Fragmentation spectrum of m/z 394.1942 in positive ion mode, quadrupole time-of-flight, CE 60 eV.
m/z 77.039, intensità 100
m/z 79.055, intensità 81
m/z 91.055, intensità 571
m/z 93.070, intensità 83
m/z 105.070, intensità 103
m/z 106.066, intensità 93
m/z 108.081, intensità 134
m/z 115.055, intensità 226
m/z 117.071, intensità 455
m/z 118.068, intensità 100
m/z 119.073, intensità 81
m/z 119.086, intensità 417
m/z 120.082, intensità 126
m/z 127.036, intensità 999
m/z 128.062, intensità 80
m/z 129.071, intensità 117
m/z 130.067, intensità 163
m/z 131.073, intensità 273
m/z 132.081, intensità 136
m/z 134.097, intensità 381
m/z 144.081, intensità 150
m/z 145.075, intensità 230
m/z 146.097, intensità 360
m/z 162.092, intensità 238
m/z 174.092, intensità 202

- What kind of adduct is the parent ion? [M+H]+
- Formula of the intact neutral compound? C20H25F2N3O3
- Any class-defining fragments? 77.039 = phenyl
- Annotated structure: CC(=O)NCC12CC(C(=O)NCc3cccc(F)c3F)(C1)C1(CCNCC1)O2
